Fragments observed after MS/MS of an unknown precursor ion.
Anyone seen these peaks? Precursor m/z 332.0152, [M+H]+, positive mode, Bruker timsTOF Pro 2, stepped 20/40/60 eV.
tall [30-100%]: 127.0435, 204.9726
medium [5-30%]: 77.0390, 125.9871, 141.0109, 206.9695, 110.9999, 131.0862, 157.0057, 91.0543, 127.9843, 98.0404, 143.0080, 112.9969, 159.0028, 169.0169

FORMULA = C13H11ClFNO4S
SMILES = COc1ccc(S(=O)(=O)Nc2c(O)cccc2F)cc1Cl
